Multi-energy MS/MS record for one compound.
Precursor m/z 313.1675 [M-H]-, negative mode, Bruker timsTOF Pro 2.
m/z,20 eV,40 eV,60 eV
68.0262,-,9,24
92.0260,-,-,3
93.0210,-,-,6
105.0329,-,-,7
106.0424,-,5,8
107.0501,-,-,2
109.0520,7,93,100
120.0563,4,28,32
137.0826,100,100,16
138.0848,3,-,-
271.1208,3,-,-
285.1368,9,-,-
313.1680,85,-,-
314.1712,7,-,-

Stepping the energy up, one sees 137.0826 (C6H9N4-) lose its lead to 109.0520 (C4H5N4-).
What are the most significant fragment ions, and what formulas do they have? 137.0826 C6H9N4-; 120.0563 C6H6N3-; 109.0520 C4H5N4-; 68.0262 C2H2N3-. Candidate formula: C17H22N4O2. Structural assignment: CC(C)Oc1ccccc1CC(=O)NC1(c2nnc[nH]2)CCC1. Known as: 2-[2-(propan-2-yloxy)phenyl]-N-[1-(4H-1,2,4-triazol-3-yl)cyclobutyl]acetamide.
